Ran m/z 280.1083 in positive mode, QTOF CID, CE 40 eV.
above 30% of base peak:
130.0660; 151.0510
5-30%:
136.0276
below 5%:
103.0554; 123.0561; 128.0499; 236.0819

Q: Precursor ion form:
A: [M+H]+
Q: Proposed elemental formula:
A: C16H13N3O2
Q: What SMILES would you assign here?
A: COc1ccncc1NC(=O)c1nccc2ccccc12
